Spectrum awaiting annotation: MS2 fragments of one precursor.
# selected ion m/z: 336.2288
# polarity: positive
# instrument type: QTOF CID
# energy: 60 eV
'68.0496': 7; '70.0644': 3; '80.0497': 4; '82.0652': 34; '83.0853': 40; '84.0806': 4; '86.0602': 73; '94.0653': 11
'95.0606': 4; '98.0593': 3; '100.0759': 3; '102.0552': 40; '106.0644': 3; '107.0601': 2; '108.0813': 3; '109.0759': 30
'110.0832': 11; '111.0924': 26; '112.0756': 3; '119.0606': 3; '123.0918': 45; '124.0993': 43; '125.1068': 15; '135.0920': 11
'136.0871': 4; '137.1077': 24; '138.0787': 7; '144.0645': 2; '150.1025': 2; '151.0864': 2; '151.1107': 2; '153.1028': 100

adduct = [M+H]+
formula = C18H29N3O3
smiles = Cc1nn(C)c(C)c1C1COCCN1C(=O)COC1CCCCC1
name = 2-(cyclohexyloxy)-1-[3-(1,3,5-trimethyl-1H-pyrazol-4-yl)morpholin-4-yl]ethan-1-one
